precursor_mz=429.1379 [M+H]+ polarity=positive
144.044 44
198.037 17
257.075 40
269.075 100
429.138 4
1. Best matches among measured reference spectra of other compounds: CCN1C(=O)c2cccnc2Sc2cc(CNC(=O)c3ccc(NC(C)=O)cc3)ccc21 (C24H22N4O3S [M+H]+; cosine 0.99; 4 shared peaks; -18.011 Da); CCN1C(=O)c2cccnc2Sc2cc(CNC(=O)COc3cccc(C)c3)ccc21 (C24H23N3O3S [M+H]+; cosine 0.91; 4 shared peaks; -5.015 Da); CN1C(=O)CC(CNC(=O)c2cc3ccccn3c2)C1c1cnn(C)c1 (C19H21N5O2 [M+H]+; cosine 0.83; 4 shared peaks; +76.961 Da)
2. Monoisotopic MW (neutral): 428.1307
3. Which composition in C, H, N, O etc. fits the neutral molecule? C24H20N4O2S
4. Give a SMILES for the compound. CCN1C(=O)c2cccnc2Sc2cc(CNC(=O)c3cccc4[nH]ccc34)ccc21
5. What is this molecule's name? N-[(6-ETHYL-5-OXO-5,6-DIHYDROPYRIDO[2,3-B][1,5]BENZOTHIAZEPIN-9-YL)METHYL]-1H-INDOLE-4-CARBOXAMIDE
6. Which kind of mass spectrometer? Orbitrap ID-X
7. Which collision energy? NCE 30
